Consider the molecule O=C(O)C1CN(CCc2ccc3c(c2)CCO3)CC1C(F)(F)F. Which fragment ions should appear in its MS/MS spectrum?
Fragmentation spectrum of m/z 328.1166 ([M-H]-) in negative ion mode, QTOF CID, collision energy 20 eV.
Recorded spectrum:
s, over 30%:
328.117 [C16H17F3NO3-]	264.120 [C15H16F2NO-]
m, 5 to 30%:
308.111 [C16H16F2NO3-]	260.109 [C15H15FNO2-]
w, up to 5%:
262.103 [C15H14F2NO-]	240.102 [C15H14NO2-]
